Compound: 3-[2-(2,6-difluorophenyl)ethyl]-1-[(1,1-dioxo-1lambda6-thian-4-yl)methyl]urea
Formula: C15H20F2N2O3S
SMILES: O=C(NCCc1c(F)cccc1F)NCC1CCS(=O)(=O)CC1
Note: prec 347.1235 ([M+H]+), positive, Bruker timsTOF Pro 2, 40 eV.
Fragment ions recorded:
peakList <- data.frame(peak_mz = c(79.0550, 81.0702, 121.0457, 141.0520, 147.0489, 149.0444, 158.0793, 164.0749),
  h = c(0.06, 0.54, 0.07, 0.59, 1.00, 0.04, 0.05, 0.12),
  assignment = c(NA, "C6H9+", NA, "C8H7F2+", "C6H11O2S+", NA, NA, "C6H14NO2S+"))
